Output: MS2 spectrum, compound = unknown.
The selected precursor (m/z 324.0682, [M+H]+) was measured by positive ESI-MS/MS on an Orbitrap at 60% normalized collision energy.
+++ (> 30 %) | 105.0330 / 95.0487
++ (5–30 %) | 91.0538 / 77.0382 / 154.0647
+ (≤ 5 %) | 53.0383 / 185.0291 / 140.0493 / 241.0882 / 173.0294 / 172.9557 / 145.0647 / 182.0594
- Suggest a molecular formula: C18H13NO3S
- Predicted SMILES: c1ccc2cccc3c2c1S(=O)(=O)N3CC(=O)c1ccccc1
- Putative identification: 2-(1,1-dioxido-2H-naphtho[1,8-cd]isothiazol-2-yl)-1-phenylethanone
